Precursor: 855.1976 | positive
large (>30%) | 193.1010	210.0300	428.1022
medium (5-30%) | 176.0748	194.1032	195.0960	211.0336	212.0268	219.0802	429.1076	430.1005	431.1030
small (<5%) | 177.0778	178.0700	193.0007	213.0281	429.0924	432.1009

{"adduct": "[2M+H]+", "neutral_mass": "427.0944", "formula": "C16H21ClF3N3O3S", "smiles": "CCS(=O)(=O)N1CCC(NC(=O)NCc2ccc(C(F)(F)F)cc2Cl)CC1", "name": "1-{[2-chloro-4-(trifluoromethyl)phenyl]methyl}-3-[1-(ethanesulfonyl)piperidin-4-yl]urea", "instrument": "Bruker timsTOF Pro 2", "collision_energy": "40 eV", "ccs": "273.3"}
